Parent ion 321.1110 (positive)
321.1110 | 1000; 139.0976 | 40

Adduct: [M+H]+
Neutral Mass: 320.1040
Formula: C15H17ClN4O2
Precursor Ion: C15H18ClN4O2+
Groups: amide; methoxy; benzene ring; aryl chloride
Name: 2-(3-CHLORO-4-METHOXYPHENYL)-1-{3-METHYL-5H,6H,7H,8H-[1,2,4]TRIAZOLO[4,3-A]PYRAZIN-7-YL}ETHAN-1-ONE
Smiles: COc1ccc(CC(=O)N2CCn3c(C)nnc3C2)cc1Cl
Instrument: Orbitrap ID-X
Collision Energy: NCE 15%
